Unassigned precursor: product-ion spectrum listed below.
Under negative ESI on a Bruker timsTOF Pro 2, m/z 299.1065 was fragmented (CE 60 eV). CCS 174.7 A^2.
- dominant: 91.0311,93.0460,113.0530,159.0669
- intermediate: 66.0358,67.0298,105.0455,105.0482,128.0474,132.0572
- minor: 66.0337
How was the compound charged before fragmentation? [M-H]-
What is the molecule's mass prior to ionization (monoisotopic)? 300.1135
Give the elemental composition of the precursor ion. C14H12FN6O-
Main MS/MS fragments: 159.0669 C8H7N4-, 113.0530 C5H6FN2-, 105.0455 C6H5N2-, 93.0460 C5H5N2-, 67.0298 C3H3N2-, 66.0337 C4H4N-
Assign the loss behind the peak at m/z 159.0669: C6H5FN2O
Identify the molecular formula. C14H13FN6O
Annotated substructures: amide; benzene ring; pyrazole
Give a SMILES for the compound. O=C(Nc1ccc(-n2nccn2)cc1)c1cnn(CCF)c1
